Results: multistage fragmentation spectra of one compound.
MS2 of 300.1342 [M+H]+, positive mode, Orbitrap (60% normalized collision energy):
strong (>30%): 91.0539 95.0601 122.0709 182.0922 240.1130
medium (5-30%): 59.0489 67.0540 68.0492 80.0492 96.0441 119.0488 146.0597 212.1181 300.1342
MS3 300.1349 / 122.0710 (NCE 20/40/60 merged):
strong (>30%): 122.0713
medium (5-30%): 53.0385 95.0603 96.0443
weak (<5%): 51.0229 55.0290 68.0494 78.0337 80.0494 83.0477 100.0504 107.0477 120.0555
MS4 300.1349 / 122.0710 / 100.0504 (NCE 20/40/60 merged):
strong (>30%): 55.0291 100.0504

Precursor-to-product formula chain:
C16H18N3O3+, minus C10H10O3 gives C6H8N3+
{"formula": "C16H17N3O3", "smiles": "COC(=O)C1CCn2c(nnc2C2Cc3ccccc3O2)C1"}
